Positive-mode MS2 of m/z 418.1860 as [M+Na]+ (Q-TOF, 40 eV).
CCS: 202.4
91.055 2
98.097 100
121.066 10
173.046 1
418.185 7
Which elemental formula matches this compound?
C21H25N5O3
Exercise: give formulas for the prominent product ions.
121.066 C8H9O+; 98.097 C6H12N+
Connectivity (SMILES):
COc1ccccc1CC(=O)N1CCCCCC1c1noc(-c2cnn(C)c2)n1
